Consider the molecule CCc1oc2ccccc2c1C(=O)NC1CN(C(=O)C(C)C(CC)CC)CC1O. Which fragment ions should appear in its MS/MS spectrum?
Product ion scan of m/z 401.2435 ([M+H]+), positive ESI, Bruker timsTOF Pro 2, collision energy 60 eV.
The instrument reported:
strong (>30%): 173.060
medium (5-30%): 158.037 145.066 130.042 117.070 115.054 91.054
weak (<5%): 127.055
Ion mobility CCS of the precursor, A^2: 202.7
